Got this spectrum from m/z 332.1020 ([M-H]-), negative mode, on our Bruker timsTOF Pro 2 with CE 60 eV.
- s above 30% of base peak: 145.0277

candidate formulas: C17H14F3N3O (+1.1 ppm), C12H25Cl2NO5 (-5.1 ppm), C12H17F2N5O2S (+6.5 ppm), C14H18F3N3OS (-9.0 ppm); 71 CHNOPSFCl formulas within 10 ppm
formula: C17H14F3N3O
smiles: CN(Cc1nc2ccccc2[nH]1)C(=O)c1ccc(C(F)(F)F)cc1
